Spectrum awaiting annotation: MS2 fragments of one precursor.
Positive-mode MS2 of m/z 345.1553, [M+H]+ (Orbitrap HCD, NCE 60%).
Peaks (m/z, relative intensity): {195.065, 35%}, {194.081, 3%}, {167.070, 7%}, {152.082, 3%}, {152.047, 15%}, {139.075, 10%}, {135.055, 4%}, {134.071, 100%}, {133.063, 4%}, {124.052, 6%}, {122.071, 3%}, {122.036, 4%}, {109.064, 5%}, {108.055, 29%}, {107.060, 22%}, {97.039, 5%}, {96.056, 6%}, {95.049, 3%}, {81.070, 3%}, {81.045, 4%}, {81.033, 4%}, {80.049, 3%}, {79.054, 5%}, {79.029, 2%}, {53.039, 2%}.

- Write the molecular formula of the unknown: C17H20N4O4
- Name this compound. 3,4,5-trimethoxy-N-[1-(pyrazin-2-yl)azetidin-3-yl]benzamide
- Inferred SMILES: COc1cc(C(=O)NC2CN(c3cnccn3)C2)cc(OC)c1OC
